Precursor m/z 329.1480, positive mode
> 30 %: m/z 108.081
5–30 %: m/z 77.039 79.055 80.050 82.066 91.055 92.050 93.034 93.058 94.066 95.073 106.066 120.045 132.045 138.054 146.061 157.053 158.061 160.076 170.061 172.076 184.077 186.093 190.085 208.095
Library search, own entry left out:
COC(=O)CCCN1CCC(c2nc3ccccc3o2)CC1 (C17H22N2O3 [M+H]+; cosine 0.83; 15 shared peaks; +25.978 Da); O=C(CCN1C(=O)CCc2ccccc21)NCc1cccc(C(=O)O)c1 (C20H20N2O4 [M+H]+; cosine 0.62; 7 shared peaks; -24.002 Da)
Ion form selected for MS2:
[M+H]+
Give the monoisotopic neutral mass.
328.1399
Assigned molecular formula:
C16H19F3N2O2
Any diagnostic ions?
77.039 = phenyl
Canonical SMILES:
OC(CN1CCC(c2nc3ccccc3o2)CC1)CC(F)(F)F
Instrument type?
Bruker timsTOF Pro 2
Collision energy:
60 eV
Collision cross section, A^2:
171.2
